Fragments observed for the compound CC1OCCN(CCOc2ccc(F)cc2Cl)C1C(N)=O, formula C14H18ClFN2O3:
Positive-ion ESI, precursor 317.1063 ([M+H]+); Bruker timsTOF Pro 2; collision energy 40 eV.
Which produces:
272.0853 (77, C13H16ClFNO2+), 244.0537 (5, C11H12ClFNO2+), 242.0750 (9, C12H14ClFNO+), 173.0175 (10, C8H7ClFO+), 159.0014 (3, C7H5ClFO+), 138.0477 (5), 127.0995 (14, C7H13NO+), 126.0920 (15, C7H12NO+), 112.0762 (16, C6H10NO+), 110.0971 (2, C7H12N+), 109.0453 (4, C7H6F+), 99.0685 (100, C5H9NO+), 98.0972 (7, C6H12N+), 98.0608 (8, C5H8NO+), 84.0818 (13, C5H10N+), 84.0454 (6, C4H6NO+), 82.0660 (4, C5H8N+), 71.0738 (2, C4H9N+), 69.0582 (11, C4H7N+), 68.0506 (7, C4H6N+)
Collision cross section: 166.6
